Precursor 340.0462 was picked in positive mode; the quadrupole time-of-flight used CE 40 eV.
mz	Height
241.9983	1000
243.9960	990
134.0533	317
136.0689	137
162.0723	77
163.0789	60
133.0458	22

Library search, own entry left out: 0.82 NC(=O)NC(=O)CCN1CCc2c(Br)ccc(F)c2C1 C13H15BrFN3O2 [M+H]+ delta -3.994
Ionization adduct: [M+H]+
Identify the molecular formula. C14H15BrFN3O
State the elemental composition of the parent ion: C14H16BrFN3O+
Note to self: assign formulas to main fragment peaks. 241.9983 C10H10BrFN+; 136.0689 C9H9F+; 134.0533 C9H7F+
Structure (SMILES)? CCc1nnc(CN2CCc3c(Br)ccc(F)c3C2)o1
